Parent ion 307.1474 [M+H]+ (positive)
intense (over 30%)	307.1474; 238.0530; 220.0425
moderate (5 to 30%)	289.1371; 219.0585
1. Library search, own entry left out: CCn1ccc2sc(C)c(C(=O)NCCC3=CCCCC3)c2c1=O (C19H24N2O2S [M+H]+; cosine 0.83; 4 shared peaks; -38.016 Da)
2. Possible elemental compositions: C16H22N2O2S (-0.2 ppm), C10H21F3N2O5 (-0.4 ppm), C14H16F2N6 (-1.1 ppm), C13H20F2N2O4 (+3.3 ppm); 15 CHNOPSFCl formulas within 5 ppm
3. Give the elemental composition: C16H22N2O2S
4. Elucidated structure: CCn1ccc2sc(C)c(C(=O)NCCC(C)C)c2c1=O
5. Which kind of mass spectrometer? Orbitrap ID-X
6. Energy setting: NCE 20
